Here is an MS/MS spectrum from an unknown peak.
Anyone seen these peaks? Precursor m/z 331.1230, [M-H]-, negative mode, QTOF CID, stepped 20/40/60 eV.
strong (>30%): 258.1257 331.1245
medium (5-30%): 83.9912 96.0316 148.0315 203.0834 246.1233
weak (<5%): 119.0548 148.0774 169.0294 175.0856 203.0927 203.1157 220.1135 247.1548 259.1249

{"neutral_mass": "332.1307", "precursor_ion": "C16H19N4O2S-", "fragments": "246.1233 C13H16N3O2-; 203.0834 C11H11N2O2-; 83.9912 C3H2NS-", "formula": "C16H20N4O2S", "rdbe": "9", "groups": "urea, pyridine, thiazole", "smiles": "C1CC1COc1ccc(CNC(=O)NC(C)c2nccs2)cn1", "name": "1-{[6-(cyclopropylmethoxy)pyridin-3-yl]methyl}-3-[(1S)-1-(1,3-thiazol-2-yl)ethyl]urea"}
